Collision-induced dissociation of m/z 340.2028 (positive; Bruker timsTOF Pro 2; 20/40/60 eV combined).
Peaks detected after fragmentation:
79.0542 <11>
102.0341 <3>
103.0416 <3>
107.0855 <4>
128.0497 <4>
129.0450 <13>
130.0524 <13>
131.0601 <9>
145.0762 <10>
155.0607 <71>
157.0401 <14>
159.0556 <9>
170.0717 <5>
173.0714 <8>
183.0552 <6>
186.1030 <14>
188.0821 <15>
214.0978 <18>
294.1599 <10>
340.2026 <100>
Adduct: [M+H]+
Neutral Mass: 339.1947
Formula: C20H25N3O2
Fragments: 294.1599 C18H20N3O+; 214.0978 C12H12N3O+; 188.0821 C10H10N3O+; 186.1030 C11H12N3+; 157.0401 C9H5N2O+; 130.0524 C8H6N2+; 129.0450 C8H5N2+; 79.0542 C6H7+
Neutral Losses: C2H6O (ethanol) to 294.1599
Groups: amide, pyridine
Smiles: CCOC1CC(N(C)C(=O)c2ccnc3ccncc23)C12CCCC2
